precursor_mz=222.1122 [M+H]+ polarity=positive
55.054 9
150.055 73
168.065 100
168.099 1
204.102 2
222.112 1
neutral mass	221.1052
candidate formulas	C12H15NO3 (-1.2 ppm), C7H16ClN5O (+2.6 ppm), C6H16N5O2P (+3.4 ppm); 4 CHNOPSFCl formulas within 5 ppm
formula	C12H15NO3
rdbe	6
smiles	Cc1cc(C)c(C(=O)O)c(OC2CCC2)n1
instrument	Orbitrap ID-X
collision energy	20% (normalized)
